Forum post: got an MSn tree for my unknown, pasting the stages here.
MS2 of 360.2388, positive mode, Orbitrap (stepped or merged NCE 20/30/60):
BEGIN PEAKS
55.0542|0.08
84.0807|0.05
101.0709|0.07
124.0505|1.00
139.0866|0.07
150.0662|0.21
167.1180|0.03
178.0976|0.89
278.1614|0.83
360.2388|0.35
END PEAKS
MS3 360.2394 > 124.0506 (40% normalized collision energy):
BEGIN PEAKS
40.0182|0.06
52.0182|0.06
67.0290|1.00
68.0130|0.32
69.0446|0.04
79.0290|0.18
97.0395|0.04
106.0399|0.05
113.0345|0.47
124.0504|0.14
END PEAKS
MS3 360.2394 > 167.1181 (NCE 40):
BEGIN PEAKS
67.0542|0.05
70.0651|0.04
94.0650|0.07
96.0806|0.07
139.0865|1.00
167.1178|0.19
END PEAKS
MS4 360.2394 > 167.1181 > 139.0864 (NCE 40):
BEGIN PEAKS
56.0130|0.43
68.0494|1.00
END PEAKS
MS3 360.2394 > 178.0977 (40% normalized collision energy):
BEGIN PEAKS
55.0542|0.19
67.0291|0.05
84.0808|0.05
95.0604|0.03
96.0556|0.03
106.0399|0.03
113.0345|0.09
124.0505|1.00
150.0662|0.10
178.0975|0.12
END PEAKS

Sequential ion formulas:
C19H30N5O2+ -(C14H24N2O)-> C5H6N3O+
C19H30N5O2+ -(C10H15N3O)-> C9H15N2O+ -(C2H4)-> C7H11N2O+
C19H30N5O2+ -(C10H18N2O)-> C9H12N3O+
1. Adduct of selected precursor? [M+H]+
2. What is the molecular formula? C19H29N5O2
3. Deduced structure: O=C1NCCCN1C1CCN(c2cncc(OC3CCCCC3)n2)CC1
